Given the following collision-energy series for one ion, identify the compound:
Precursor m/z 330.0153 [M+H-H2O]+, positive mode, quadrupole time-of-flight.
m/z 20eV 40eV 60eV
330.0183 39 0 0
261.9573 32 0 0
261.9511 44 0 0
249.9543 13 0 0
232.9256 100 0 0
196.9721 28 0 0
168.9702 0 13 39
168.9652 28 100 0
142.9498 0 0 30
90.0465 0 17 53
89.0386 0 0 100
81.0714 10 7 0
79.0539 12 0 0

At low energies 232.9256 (C7H6BrO2S+) dominates the spectrum; 89.0386 (C7H5+) does so at high energies.
{"fragments": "249.9543 C7H9BrNO2S+; 232.9256 C7H6BrO2S+; 168.9652 C7H6Br+; 90.0465 C7H6+; 89.0386 C7H5+; 81.0714 C6H9+; 79.0539 C6H7+", "formula": "C13H18BrNO3S", "name": "2-bromo-N-[(2-hydroxycyclopentyl)methyl]-5-methylbenzene-1-sulfonamide", "smiles": "Cc1ccc(Br)c(S(=O)(=O)NCC2CCCC2O)c1"}
